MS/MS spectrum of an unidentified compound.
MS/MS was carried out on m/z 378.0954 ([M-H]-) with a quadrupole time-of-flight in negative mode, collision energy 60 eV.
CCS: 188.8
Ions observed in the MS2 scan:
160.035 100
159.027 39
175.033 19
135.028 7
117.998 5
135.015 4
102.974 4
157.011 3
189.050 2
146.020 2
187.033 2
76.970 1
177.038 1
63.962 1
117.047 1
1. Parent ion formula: C17H20N3O3S2-
2. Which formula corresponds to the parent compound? C17H21N3O3S2
3. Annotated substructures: amide; benzene ring
4. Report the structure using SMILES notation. O=C(CS(=O)(=O)Cc1nnc(-c2ccccc2)s1)NC1CCCCC1
